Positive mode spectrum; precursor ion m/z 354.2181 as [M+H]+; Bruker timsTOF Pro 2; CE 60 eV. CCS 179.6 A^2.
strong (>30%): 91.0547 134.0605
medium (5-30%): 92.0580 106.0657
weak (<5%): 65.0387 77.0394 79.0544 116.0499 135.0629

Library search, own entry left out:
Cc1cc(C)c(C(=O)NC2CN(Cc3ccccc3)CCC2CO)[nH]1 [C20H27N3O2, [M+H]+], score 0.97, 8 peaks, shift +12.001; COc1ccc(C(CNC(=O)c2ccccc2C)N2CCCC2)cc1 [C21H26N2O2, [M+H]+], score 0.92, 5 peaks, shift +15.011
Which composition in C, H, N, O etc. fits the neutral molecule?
C21H27N3O2
Elucidated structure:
NC(=O)c1cccc(CNCC2CN(Cc3ccccc3)CCCO2)c1
